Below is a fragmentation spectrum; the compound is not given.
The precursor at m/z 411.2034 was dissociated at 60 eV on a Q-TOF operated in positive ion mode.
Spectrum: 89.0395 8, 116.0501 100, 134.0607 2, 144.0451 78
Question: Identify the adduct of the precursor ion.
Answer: [M+H]+
Question: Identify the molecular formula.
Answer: C22H26N4O4
Question: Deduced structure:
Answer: COC1(c2nc(C3CCOCC3)no2)CCN(C(=O)c2cccc3cc[nH]c23)CC1
